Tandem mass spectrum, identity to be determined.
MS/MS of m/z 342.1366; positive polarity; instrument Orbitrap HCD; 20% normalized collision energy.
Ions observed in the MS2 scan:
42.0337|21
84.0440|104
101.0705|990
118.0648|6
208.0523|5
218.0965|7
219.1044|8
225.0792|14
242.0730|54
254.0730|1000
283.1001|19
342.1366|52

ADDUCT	[M+H]+
NEUTRAL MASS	341.1295
PRECURSOR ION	C19H21ClN3O+
FRAGMENTS	254.0730 C16H13ClN+, 242.0730 C15H13ClN+, 101.0705 C4H9N2O+, 84.0440 C4H6NO+
FORMULA	C19H20ClN3O
RDBE	11
GROUPS	amide, secondary amine, benzene ring, indole, aryl chloride
SMILES	NC(=O)CCNCC(c1ccccc1Cl)c1c[nH]c2ccccc12
